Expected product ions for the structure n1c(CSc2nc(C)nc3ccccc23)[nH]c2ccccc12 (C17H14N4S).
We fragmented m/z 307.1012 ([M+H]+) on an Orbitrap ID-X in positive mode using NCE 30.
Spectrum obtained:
mz,intensity
131.060,100
177.048,12
273.114,3
274.121,8
307.101,5
